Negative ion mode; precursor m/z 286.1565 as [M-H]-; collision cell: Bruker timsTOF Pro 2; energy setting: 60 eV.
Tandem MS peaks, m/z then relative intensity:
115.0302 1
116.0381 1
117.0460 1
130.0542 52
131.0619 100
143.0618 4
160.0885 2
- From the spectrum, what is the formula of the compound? C16H21N3O2
- Compound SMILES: C(=O)(NCCc1nc2ccccc2[nH]1)C1CCCOC1C
